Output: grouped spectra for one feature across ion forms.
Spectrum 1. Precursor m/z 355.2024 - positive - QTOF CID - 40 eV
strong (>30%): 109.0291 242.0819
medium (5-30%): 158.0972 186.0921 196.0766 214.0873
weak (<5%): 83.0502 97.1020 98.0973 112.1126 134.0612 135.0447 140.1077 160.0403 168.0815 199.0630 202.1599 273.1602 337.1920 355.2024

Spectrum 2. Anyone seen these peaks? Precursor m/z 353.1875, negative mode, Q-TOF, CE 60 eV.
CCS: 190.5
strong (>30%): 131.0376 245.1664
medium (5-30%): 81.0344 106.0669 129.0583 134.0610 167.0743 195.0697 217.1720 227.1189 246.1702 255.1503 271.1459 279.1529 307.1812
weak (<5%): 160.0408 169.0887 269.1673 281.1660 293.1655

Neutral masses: 354.1951 from 355.2024 as [M+H]+; 354.1948 from 353.1875 as [M-H]-.
1. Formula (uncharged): C21H26N2O3
2. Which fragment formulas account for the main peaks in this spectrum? from the [M-H]- precursor, 307.1812 C20H23N2O-, 271.1459 C16H19N2O2-, 245.1664 C15H21N2O-, 131.0376 C8H5NO-, 81.0344 C5H5O-
3. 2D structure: O=C(Nc1cc(C(=O)N2CC(C)CC(C)C2)ccc1C)c1ccoc1C
